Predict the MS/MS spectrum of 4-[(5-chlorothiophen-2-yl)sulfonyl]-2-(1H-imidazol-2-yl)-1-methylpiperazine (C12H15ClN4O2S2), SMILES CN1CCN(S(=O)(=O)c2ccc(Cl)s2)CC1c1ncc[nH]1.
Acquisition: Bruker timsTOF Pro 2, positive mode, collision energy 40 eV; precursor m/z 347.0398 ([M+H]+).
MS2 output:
  Ion m/z rel. int. assignment
=============================
  69.0447        24   C3H5N2+
  82.0523         4   C4H6N2+
  97.0764       100   C5H9N2+
  98.0838        27  C5H10N2+
 122.0718         2   C6H8N3+
 279.0018         4 C9H12ClN2O2S2+
Collision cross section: 172.0
